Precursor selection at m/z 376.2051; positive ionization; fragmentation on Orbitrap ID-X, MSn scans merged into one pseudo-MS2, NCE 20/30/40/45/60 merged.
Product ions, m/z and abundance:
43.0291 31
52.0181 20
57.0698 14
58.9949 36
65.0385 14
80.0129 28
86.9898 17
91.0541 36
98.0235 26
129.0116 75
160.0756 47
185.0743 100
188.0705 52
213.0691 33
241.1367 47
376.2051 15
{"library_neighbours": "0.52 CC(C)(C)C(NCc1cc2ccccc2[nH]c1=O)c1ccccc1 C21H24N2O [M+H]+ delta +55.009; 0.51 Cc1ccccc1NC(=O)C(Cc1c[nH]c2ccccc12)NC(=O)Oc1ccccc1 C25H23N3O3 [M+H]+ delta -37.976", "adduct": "[M+H]+", "candidate_formulas": "C20H29N3O2S (-0.6 ppm), C15H32F2NO5P (-2.1 ppm), C15H32F3N3S2 (-3.1 ppm), C17H30FN3O3S (-3.6 ppm), C12H28ClF2N7O2 (+4.6 ppm); 31 CHNOPSFCl formulas within 5 ppm", "formula": "C20H29N3O2S", "precursor_ion": "C20H30N3O2S+", "fragments": "241.1367 C12H21N2OS+, 213.0691 C9H13N2O2S+, 188.0705 C11H10NO2+, 185.0743 C8H13N2OS+, 160.0756 C10H10NO+, 91.0541 C7H7+, 80.0129 C4H2NO+, 58.9949 C2H3S+", "groups": "amide; lactam; thioether; benzene ring", "smiles": "CCCCN=C1SC(CC(=O)Nc2cccc(C)c2)C(=O)N1CCCC"}
